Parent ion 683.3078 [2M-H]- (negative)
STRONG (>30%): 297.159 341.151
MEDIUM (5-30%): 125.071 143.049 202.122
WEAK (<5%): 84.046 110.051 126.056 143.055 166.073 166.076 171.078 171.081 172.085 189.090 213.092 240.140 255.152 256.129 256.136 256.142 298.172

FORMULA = C19H22N2O4
SMILES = Cc1noc(C)c1N(C)C(=O)CC1(C(=O)O)CCCc2ccccc21
INSTRUMENT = Bruker timsTOF Pro 2
COLLISION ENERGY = 20/40/60 eV combined
CCS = 261.8
